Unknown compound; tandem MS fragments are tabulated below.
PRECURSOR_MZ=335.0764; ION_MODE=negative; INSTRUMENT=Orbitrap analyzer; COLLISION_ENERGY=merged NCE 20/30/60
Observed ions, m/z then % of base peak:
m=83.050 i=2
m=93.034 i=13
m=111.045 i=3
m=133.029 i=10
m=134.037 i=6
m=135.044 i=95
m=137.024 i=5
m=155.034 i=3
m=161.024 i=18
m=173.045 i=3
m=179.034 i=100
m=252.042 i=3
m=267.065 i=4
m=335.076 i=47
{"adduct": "[M-H]-", "formula": "C16H16O8", "smiles": "O=C(C=Cc1ccc(O)c(O)c1)OC1CC(C(=O)O)=CC(O)C1O", "name": "5-O-Caffeoylshikimic acid"}
